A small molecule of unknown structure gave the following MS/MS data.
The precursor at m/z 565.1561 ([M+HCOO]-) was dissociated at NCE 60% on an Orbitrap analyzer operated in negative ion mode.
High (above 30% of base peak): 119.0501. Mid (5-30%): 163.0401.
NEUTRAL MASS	520.1581
PRECURSOR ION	C26H29O14-
FRAGMENTS	163.0401 C9H7O3-, 119.0501 C8H7O-
FORMULA	C25H28O12
RDBE	12
SMILES	COc1cc(C(=O)OCC2OC(Oc3ccccc3C=CC(=O)O)C(O)C(O)C2O)cc(OC)c1OC
